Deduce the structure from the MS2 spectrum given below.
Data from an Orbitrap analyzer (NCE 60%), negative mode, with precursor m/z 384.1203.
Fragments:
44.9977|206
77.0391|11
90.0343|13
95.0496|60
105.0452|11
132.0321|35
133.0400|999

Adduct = [M+HCOO]-
Neutral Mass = 339.1219
Precursor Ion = C19H18N3O6-
Fragments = 95.0496 C6H7O-, 44.9977 CHO2-
Formula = C18H17N3O4
Rdbe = 12
Groups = ester, amide, methoxy, benzene ring, furan, pyrazole
Smiles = O=C(NCCn1cc(-c2ccco2)cn1)c1ccc(C(=O)OC)cc1
